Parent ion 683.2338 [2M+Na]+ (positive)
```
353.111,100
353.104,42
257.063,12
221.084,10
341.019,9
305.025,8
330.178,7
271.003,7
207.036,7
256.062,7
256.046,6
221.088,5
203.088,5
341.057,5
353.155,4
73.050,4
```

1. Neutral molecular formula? C17H18N2O5
2. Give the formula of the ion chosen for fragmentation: C34H36N4NaO10+
3. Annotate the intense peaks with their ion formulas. 353.111 C17H18N2NaO5+, 256.062 C14H10NO4+
4. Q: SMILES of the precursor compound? O=C1CC(Cc2ccc(C(=O)N3CCCC3C(=O)O)cc2)C(=O)N1
5. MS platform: Bruker timsTOF Pro 2
6. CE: 60 eV
7. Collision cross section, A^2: 237.4
